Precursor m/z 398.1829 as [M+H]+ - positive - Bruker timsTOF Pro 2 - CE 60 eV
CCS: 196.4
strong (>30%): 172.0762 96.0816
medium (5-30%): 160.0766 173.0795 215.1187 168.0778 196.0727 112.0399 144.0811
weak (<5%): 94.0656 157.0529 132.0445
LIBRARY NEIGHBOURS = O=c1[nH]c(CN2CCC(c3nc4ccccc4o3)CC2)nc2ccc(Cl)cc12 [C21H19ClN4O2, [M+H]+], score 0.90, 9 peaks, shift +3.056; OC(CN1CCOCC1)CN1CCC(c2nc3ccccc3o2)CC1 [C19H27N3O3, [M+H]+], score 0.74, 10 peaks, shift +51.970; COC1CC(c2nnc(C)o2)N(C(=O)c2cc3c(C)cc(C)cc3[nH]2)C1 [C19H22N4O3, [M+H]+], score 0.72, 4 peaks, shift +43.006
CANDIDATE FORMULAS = C20H23N5O4 (+1.6 ppm), C18H31ClF2NO2P (+1.8 ppm), C13H25F6N5S (+5.4 ppm), C19H28ClF4NO (-9.9 ppm); 88 CHNOPSFCl formulas within 10 ppm
FORMULA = C20H23N5O4
PRECURSOR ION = C20H24N5O4+
SMILES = c1(NC(=O)CN2CCC(c3nc4ccccc4o3)CC2)nc(OC)cc(OC)n1
NAME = 2-[4-(1,3-benzoxazol-2-yl)piperidin-1-yl]-N-(4,6-dimethoxypyrimidin-2-yl)acetamide
